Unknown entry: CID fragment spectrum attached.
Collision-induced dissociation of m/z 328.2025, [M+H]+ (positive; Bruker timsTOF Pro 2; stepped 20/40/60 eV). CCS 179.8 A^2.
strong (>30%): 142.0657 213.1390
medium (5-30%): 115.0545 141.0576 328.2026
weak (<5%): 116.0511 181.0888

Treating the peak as [M+H]+ leaves a neutral of 328.2025 - 1.0073 = 327.1952 Da.
Taking C19H25N3O2 from the 27 candidates at 10 ppm (+1.7 ppm error, RDBE 9).
Which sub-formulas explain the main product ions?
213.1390 C14H17N2+, loss of C5H9NO2
142.0657 C10H8N+, loss of C9H18N2O2
141.0576 C10H7N+, loss of C9H19N2O2
Suggested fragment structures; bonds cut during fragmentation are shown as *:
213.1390 *C(NCc1cccc2cccnc12)C(C)C
142.0657 *Cc1cccc2cccnc12
141.0576 *Cc1cccc2cccnc12
Pretty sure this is CC(C)C(NCc1cccc2cccnc12)C(=O)N1CCOCC1 - formula checks out as C19H25N3O2.
A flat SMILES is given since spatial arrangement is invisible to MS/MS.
